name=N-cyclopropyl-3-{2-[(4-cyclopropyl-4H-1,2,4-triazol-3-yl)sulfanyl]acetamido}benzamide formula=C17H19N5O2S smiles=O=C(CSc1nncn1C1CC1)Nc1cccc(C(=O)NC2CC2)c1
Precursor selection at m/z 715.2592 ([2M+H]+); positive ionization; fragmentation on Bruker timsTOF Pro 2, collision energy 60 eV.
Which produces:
132.045 (14), 154.043 (5), 160.039 (8), 182.039 (49), 301.076 (100)
